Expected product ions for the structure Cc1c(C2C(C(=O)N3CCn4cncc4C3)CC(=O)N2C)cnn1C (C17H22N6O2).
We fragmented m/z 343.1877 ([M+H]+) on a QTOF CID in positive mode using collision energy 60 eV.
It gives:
strong (>30%): 81.0448 109.0760 122.0717 133.0769 135.0916 138.1034 161.0721
medium (5-30%): 97.0760 108.0809 124.0872 149.0714 150.0668
CCS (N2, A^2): 182.1
